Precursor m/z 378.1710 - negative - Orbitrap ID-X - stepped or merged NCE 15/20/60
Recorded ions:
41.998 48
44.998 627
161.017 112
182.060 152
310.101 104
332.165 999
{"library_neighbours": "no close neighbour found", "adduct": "[M+HCOO]-", "candidate_formulas": "C14H24F5NO2 (+0.2 ppm), C22H23NO2 (-0.2 ppm), C10H26F2N5O3P (-4.0 ppm), C11H26ClF2N5O2 (-4.5 ppm); 17 CHNOPSFCl formulas within 5 ppm", "formula": "C22H23NO2", "diagnostic_ions": "41.998 = cyanate", "groups": "amide; alcohol; benzene ring", "smiles": "C(=O)(NCC(C)(O)CCc1ccccc1)c1cccc2ccccc12"}
